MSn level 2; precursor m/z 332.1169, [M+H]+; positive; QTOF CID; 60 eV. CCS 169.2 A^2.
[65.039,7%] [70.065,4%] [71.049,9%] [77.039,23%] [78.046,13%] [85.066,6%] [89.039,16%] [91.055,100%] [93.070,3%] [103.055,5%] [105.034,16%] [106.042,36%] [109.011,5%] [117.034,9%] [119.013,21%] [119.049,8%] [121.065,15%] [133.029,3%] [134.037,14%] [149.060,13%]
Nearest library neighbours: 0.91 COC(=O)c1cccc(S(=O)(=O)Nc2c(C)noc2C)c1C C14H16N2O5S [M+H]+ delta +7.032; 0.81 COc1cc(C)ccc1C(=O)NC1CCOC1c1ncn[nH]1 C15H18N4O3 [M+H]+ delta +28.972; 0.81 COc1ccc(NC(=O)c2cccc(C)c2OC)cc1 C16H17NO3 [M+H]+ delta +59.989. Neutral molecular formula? C14H21NO6S. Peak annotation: 106.042 C7H6O+; 105.034 C7H5O+; 91.055 C7H7+; 89.039 C7H5+; 77.039 C6H5+. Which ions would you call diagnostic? 105.034 = benzoyl; 77.039 = phenyl. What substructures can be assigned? ester, alcohol, methoxy, sulfonamide, benzene ring. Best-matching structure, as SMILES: COC(=O)c1cccc(S(=O)(=O)NC(CCO)COC)c1C.
